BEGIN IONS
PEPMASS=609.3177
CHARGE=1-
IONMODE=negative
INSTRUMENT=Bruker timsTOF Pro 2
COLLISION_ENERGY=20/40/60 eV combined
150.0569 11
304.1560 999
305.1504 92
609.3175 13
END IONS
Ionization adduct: [2M-H]-. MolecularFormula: C17H23NO4. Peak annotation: 304.1560 C17H22NO4-. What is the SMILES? Cc1ccc(C(=O)NC2CCOC3(CCOCC3)C2)cc1O.
